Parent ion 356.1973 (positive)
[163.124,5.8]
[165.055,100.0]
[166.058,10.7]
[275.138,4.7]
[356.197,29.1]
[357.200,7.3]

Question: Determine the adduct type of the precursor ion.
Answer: [M+H]+
Question: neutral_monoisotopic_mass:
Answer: 355.1896
Question: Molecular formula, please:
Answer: C20H25N3O3
Question: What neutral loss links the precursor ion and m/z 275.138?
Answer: C5H7N
Question: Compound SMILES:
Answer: COc1cc(CNCC2CCN(C)C2c2cccnc2)cc2c1OCO2
Question: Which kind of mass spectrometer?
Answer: Bruker timsTOF Pro 2
Question: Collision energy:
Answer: 20 eV
Question: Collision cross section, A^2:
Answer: 179.5
